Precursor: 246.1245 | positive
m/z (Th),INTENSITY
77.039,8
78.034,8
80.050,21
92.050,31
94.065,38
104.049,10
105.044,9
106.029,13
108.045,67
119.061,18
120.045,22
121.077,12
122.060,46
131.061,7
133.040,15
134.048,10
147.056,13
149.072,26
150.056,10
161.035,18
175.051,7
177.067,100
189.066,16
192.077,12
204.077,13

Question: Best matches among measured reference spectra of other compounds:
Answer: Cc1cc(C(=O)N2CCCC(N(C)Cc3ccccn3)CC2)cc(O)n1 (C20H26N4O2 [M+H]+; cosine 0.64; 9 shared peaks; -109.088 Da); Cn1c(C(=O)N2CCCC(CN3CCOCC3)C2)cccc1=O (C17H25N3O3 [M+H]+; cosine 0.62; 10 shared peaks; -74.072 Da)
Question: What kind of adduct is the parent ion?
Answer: [M+H]+
Question: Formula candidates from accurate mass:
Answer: C5H17ClFN7O (+2.1 ppm), C13H15N3O2 (+3.3 ppm), C8H15F4N3O (+8.6 ppm); 10 CHNOPSFCl formulas within 10 ppm
Question: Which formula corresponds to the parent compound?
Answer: C13H15N3O2
Question: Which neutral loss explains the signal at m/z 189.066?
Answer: C3H7N
Question: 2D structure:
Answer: Cc1cc(C(=O)N2CCCC2)c2c(C)noc2n1
Question: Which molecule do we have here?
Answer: 1-{3,6-dimethyl-[1,2]oxazolo[5,4-b]pyridine-4-carbonyl}pyrrolidine
Question: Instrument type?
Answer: Bruker timsTOF Pro 2
Question: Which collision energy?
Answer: 40 eV
Question: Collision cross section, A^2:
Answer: 156.0
